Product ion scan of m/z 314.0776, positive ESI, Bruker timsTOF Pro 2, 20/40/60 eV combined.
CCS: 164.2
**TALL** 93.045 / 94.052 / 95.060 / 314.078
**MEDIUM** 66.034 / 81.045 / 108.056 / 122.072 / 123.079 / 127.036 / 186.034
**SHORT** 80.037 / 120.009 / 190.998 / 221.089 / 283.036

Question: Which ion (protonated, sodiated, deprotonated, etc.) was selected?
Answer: [M+H]+
Question: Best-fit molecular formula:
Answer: C13H13F2N3O2S
Question: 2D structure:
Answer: Cc1cc(F)c(S(=O)(=O)N(C)Cc2cnccn2)cc1F
